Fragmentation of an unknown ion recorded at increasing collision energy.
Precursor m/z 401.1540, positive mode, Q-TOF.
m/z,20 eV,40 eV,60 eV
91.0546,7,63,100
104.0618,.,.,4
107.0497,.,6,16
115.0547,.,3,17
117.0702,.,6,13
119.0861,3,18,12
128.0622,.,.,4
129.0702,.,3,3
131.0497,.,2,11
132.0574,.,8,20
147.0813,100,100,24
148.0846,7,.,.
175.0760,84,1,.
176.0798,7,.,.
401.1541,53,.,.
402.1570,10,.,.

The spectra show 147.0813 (C10H11O+) as the strongest signal at low energy, with 91.0546 (C7H7+) taking its place at high energy.
- What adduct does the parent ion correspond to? [M+H]+
- Molecular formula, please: C21H24N2O4S
- Identify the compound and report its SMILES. COc1ccccc1C1(C(=O)N2CCN(S(C)(=O)=O)c3ccccc3C2)CC1
